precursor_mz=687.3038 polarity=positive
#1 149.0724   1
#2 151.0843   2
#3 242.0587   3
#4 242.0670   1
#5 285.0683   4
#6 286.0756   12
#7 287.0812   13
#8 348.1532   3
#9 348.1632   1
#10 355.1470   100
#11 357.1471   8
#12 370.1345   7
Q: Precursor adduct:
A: [2M+Na]+
Q: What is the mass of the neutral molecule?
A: 332.1558
Q: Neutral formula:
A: C18H24N2O2S
Q: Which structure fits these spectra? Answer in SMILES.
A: CC(C)=CCSc1ccccc1C(=O)N1CCCC(C(N)=O)C1
Q: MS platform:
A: Bruker timsTOF Pro 2
Q: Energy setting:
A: 20/40/60 eV combined
Q: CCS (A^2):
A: 255.6
